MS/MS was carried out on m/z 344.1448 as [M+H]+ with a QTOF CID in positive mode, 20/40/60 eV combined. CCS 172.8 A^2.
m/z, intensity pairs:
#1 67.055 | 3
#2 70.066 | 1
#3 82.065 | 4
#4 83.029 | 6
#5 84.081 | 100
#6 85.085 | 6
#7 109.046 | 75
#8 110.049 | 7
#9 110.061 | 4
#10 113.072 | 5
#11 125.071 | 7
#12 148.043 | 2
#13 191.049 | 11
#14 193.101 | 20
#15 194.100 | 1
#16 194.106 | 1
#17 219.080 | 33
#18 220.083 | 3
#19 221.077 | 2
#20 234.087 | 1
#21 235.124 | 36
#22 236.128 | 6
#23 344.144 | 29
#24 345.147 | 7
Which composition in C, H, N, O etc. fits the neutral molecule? C15H22FN3O3S
Structure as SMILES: CN(C1CCN(C(=O)NCc2ccc(F)cc2)CC1)S(C)(=O)=O
